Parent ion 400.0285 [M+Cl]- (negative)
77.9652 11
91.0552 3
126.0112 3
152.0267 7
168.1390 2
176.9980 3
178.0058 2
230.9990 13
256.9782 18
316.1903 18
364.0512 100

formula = C16H16ClN3O3S
fragments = 364.0512 C16H15ClN3O3S-; 152.0267 C8H7ClN-; 77.9652 NO2S-
neutral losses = ClH (hydrogen chloride) to 364.0512
class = Benzodiazines
smiles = c1c(Cl)c(S(N)(=O)=O)cc2c1NC(C)N(c1ccccc1C)C2=O
name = BIDD:GT0410
instrument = Orbitrap ID-X, MSn scans merged into one pseudo-MS2
collision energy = NCE 15/20/40/60 merged
